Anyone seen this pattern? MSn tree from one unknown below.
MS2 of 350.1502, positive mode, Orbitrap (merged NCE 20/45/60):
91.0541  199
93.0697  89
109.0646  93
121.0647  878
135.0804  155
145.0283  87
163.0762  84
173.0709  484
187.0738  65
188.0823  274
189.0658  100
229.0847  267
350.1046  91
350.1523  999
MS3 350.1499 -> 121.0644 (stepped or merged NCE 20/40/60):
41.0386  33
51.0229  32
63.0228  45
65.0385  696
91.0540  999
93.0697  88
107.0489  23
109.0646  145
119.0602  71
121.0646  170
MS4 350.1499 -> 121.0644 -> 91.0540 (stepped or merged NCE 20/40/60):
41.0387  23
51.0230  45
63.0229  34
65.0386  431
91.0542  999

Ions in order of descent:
C20H20N3O3+ -(C12H11N3O2)-> C8H9O+ -(CH2O)-> C7H7+
{"adduct": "[M+H]+", "formula": "C20H19N3O3", "smiles": "CCc1nc2cc(-c3noc(CCc4ccccc4OC)n3)ccc2o1"}
